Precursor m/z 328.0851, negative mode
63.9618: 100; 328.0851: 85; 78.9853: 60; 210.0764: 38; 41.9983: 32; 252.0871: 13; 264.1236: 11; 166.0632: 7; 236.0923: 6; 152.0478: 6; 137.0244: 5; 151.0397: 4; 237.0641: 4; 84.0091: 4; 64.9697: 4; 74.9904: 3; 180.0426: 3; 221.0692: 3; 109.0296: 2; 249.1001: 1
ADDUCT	[M-H]-
CANDIDATE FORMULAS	C16H16N3O3P (-1.7 ppm), C14H19NO6S (-2.8 ppm), C9H18Cl2FN7O (-3.1 ppm), C10H12F5N5O2 (+3.8 ppm), C14H16FNO7 (+3.9 ppm); 30 CHNOPSFCl formulas within 5 ppm
FORMULA	C14H19NO6S
DIAGNOSTIC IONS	41.9983 = cyanate
RDBE	6
SMILES	COc1cc(C(=O)NC2CCS(=O)(=O)C2)cc(OC)c1OC
INSTRUMENT	Orbitrap ID-X, MSn scans merged into one pseudo-MS2
COLLISION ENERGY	merged NCE 20/30/40/60
